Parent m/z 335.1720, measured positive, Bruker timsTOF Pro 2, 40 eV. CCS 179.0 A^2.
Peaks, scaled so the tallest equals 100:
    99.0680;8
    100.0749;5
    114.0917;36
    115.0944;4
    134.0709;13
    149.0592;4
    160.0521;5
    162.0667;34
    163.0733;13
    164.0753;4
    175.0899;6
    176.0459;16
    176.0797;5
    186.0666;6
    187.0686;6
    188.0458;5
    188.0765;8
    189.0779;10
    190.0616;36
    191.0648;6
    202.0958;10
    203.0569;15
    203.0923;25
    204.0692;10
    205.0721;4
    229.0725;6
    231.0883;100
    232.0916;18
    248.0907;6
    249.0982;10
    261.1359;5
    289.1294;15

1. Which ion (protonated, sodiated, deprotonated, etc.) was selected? [M+H]+
2. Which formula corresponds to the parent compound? C16H22N4O4
3. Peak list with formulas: 202.0958 C11H12N3O+, 176.0797 C9H10N3O+, 134.0709 C7H8N3+, 114.0917 C6H12NO+, 100.0749 C5H10NO+
4. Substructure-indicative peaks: 100.0749 = methylene-morpholinium
5. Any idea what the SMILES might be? CCOC(=O)c1c(C)nn2c(=O)cc(CN3CCOCC3C)[nH]c12
